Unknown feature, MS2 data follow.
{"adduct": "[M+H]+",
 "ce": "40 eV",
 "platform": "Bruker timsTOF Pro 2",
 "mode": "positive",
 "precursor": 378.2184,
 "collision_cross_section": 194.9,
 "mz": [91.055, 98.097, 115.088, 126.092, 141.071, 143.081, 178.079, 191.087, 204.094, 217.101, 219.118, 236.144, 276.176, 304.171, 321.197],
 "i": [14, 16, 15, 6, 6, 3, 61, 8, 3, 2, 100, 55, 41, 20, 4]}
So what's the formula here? C23H27N3O2. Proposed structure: CNC(=O)NC(C)(C)C(=O)NCC1CC2c3ccccc3C1c1ccccc12.
